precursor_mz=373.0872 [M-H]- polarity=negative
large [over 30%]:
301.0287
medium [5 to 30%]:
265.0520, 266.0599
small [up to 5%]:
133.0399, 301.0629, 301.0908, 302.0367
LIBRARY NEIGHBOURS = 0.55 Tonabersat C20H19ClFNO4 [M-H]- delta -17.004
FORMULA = C18H16ClFN4O2
SMILES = Nc1cc2c(Nc3ccc(F)c(Cl)c3)ncnc2cc1OC1CCOC1
INSTRUMENT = Orbitrap ID-X
COLLISION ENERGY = 60% (normalized)
